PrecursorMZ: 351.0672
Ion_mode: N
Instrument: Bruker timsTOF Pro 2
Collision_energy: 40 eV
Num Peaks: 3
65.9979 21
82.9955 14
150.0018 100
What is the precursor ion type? [M-H]-. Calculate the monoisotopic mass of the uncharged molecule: 352.0742. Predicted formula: C16H12N6O2S. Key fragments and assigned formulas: 150.0018 C7H4NOS-; 82.9955 C4H3S-; 65.9979 C3NO-. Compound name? N-[3-(1-methyl-1H-1,2,3,4-tetrazol-5-yl)phenyl]-5-(thiophen-2-yl)-1,2-oxazole-3-carboxamide. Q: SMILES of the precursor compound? Cn1nnnc1-c1cccc(NC(=O)c2cc(-c3cccs3)on2)c1.
